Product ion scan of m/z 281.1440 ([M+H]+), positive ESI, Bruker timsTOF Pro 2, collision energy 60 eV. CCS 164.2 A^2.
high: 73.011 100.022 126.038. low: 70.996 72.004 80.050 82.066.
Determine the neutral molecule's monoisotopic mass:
280.1358
What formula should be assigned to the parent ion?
C13H21N4OS+
Peak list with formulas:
126.038 C6H8NS+, 100.022 C4H6NS+
Write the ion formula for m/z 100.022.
C4H6NS+
Which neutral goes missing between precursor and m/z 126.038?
C7H13N3O
Q: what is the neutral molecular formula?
C13H20N4OS
Number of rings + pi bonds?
6
Groups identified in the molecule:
secondary amine, thiazole
Identify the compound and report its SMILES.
Cc1csc(C(C)NCc2nc(C(C)(C)C)no2)n1
